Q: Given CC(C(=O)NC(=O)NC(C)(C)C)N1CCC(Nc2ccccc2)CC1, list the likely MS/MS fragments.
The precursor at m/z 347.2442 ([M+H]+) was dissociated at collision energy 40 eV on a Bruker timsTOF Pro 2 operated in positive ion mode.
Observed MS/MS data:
98.0972 21 C6H12N+
99.0559 5 C4H7N2O+
110.0969 24 C7H12N+
120.0812 2 C8H10N+
146.0971 25 C10H12N+
153.1028 100 C8H13N2O+
155.1188 8 C8H15N2O+
181.0979 14 C9H13N2O2+
203.1550 15 C13H19N2+
274.1565 6 C15H20N3O2+
